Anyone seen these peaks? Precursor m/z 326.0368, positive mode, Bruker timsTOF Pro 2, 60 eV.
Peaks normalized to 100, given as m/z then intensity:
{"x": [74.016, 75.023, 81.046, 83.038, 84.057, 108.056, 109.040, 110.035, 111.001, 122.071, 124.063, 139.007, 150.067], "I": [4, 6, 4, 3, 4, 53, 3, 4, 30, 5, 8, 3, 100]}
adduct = [M+H]+
formula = C13H12ClN3O3S
smiles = Cc1cc(=O)n2c(n1)N(S(=O)(=O)c1ccc(Cl)cc1)CC2
